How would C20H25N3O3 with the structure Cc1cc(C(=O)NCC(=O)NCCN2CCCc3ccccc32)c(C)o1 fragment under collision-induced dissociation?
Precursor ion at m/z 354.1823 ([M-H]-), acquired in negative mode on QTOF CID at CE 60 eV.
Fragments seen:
m/z	92.049	93.034	94.031	95.050	108.046	122.027	128.052	130.067	132.082	132.088
rel_int	6	12	6	39	23	26	73	100	60	10
label	C6H6N-	C6H5O-	C5H4NO-	C6H7O-	C6H6NO-	C6H4NO2-	C9H6N-	C9H8N-	C9H10N-	-
Collision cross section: 187.8
